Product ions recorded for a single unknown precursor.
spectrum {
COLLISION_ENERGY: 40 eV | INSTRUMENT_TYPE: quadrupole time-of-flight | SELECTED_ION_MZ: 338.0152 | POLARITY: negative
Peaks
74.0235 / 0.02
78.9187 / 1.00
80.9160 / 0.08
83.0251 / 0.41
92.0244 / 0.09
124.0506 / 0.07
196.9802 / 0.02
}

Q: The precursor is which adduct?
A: [M-H]-
Q: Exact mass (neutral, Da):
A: 339.0219
Q: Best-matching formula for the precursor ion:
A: C13H13BrN3O3-
Q: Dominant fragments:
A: 92.0244 C4H2N3-; 83.0251 C3H3N2O-; 78.9187 Br-
Q: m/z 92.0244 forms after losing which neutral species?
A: C9H11BrO3
Q: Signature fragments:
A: 78.9187 = bromide; 74.0235 = glycinate
Q: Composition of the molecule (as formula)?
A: C13H14BrN3O3
Q: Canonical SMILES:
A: Cc1nonc1CN(CC(=O)O)Cc1cccc(Br)c1
